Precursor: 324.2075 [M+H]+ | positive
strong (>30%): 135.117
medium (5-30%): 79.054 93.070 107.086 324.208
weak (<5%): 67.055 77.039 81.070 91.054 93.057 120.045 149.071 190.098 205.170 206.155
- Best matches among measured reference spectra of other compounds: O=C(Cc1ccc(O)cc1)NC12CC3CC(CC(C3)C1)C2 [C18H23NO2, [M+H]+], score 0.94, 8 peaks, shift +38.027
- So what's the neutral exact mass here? 323.1998
- Formulas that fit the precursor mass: C20H25N3O (+1.4 ppm), C12H29N5O3S (+3.4 ppm), C10H26FN9S (-4.2 ppm), C15H25F4N3 (+5.5 ppm), C17H29N3OS (-9.0 ppm); 16 CHNOPSFCl formulas within 10 ppm
- Which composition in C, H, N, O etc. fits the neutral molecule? C20H25N3O
- So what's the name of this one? N-(adamantan-1-yl)-N-(2-cyanoethyl)-2-(pyridin-3-yl)acetamide
- Molecular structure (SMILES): N#CCCN(C(=O)Cc1cccnc1)C12CC3CC(CC(C3)C1)C2
- MS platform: Bruker timsTOF Pro 2
- Energy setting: 40 eV
- CCS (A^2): 181.7
